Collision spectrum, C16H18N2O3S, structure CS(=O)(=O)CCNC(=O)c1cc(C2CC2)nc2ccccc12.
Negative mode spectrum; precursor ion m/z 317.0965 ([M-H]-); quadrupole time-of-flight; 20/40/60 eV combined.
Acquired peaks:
peak 63.963 / 33 O2S- | peak 77.978 / 5 CH2O2S- | peak 78.987 / 100 CH3O2S- | peak 93.002 / 15 C2H5O2S- | peak 211.088 / 11 C13H11N2O- | peak 237.104 / 2 C15H13N2O- | peak 317.097 / 55 C16H17N2O3S-
Collision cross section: 179.3
